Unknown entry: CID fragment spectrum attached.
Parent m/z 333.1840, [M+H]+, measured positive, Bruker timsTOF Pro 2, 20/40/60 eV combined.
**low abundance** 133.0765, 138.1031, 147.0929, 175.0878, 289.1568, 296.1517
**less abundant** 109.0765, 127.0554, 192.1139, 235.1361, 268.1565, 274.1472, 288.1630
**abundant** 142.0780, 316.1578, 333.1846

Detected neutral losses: H3N (ammonia) to 316.1578; CH3NO (formamide (or NH3 + CO)) to 288.1630
Formula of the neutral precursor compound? C16H21FN6O
Tentative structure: CCc1ncnc(NC2CCC(=O)NC2c2cnn(CC)c2)c1F
